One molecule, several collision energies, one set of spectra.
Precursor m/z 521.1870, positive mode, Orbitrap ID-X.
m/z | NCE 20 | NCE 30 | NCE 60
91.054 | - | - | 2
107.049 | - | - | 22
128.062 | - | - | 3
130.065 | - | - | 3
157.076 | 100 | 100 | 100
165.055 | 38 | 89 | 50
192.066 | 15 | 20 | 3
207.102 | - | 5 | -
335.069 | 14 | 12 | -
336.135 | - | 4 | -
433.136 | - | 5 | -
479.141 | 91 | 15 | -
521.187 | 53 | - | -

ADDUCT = [M+H]+
FORMULA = C27H28N4O5S
SMILES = CC(C)OC(=O)COc1cccc(CN(Cc2ccc(-n3cccn3)cc2)S(=O)(=O)c2cccnc2)c1
NAME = Taprenepag isopropyl
